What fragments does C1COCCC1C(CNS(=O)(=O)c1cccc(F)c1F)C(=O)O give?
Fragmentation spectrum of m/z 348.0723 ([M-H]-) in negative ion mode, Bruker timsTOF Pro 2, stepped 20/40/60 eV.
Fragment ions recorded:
77.9657 173
113.0209 31
128.0319 97
171.9875 95
191.9939 999
348.0721 334
Collision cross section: 172.6
